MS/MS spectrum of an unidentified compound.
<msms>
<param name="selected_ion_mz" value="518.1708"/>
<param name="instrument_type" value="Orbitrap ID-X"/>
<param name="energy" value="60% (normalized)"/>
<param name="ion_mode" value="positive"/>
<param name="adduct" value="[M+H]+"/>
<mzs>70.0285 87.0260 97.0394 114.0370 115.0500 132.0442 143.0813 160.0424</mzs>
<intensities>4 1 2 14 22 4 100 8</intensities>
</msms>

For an [M+H]+ ion, the uncharged species has mass 518.1708 - 1.0073 = 517.1635 Da.
A 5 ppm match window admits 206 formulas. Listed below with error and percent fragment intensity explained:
C29H25F2N3O2S -0.1 ppm, 100%
C19H23F4N9O2S +0.7 ppm, 100%
C23H27N5O7S +0.8 ppm, 100%
Rather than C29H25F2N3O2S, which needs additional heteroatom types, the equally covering C23H27N5O7S is selected (+0.8 ppm, RDBE 13).
Reading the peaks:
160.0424 C6H10NO2S+, loss of C17H18N4O5
143.0813 C6H11N2O2+, loss of C17H17N3O5S
132.0442 C8H6NO+, loss of C15H22N4O6S
115.0500 C4H7N2O2+, loss of C19H21N3O5S
114.0370 C5H8NS+, loss of C18H20N4O7
70.0285 C3H4NO+, loss of C20H24N4O6S
Q: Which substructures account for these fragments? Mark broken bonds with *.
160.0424 *C1SC(C)(C)C(C(=O)O)N1*
143.0813 *N1CCN(CC)C(=O)C1=O
115.0500 *N1CCN(*)C(=O)C1=O
70.0285 *C(=O)N(*)CC
Which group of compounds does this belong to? Carboxylic acids and derivatives / Amino acids, peptides, and analogues
Final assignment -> piperacillin, C23H27N5O7S, CCN1CCN(C(=O)NC(C(=O)NC2C(=O)N3C2SC(C)(C)C3C(=O)O)c2ccccc2)C(=O)C1=O
